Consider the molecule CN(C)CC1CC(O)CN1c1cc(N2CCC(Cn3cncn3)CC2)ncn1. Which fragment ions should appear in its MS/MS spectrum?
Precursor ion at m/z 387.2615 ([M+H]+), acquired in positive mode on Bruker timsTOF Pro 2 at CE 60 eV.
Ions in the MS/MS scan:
s (above 30% of base peak) | 205.109 [C10H13N4O+]	273.171 [C15H21N4O+]	315.193	342.204 [C17H24N7O+]
m (5-30%) | 177.089	187.098 [C10H11N4+]	189.114 [C10H13N4+]	203.130 [C11H15N4+]	215.130 [C12H15N4+]	231.124 [C12H15N4O+]	255.161 [C15H19N4+]	259.156 [C14H19N4O+]	284.162 [C14H18N7+]	324.194 [C17H22N7+]
CCS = 199.3
